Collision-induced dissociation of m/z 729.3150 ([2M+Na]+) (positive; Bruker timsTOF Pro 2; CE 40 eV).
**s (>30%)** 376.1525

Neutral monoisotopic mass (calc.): 353.1627
Predicted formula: C21H23NO4
Assign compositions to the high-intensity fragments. 376.1525 C21H23NNaO4+
